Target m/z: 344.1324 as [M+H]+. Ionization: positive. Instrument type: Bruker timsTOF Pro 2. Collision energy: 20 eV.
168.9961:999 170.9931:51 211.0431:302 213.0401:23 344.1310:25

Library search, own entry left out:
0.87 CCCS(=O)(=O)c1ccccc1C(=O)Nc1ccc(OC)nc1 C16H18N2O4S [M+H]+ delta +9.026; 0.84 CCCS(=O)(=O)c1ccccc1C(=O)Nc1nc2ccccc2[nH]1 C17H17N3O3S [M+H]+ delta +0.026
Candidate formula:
C19H21NO3S
Loss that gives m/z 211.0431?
C9H11N
In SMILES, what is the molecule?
CC1CN(C(=O)c2ccccc2S(=O)(=O)C(C)C)c2ccccc21
